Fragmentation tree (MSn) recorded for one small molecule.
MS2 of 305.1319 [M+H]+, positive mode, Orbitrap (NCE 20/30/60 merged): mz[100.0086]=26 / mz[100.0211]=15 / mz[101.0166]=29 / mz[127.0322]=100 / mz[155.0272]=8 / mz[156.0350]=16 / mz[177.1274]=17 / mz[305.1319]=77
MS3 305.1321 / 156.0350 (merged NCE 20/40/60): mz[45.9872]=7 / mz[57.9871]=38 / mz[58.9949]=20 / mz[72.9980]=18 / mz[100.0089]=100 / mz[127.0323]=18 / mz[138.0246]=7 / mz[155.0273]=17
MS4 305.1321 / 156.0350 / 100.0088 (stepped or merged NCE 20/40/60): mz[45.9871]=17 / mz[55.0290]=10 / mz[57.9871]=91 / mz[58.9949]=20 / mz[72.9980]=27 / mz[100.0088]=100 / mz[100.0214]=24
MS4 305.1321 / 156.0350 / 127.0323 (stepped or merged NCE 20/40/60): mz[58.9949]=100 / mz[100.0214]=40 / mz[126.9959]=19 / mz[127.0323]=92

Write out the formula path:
C16H21N2O2S+, minus C10H13O gives C6H8N2OS+, minus C3H4O gives C3H4N2S+
C16H21N2O2S+, minus C10H13O gives C6H8N2OS+, minus CHO gives C5H7N2S+
1. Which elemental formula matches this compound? C16H20N2O2S
2. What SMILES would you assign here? c1cc(OC(C)C(=O)Nc2nccs2)ccc1C(C)(C)C
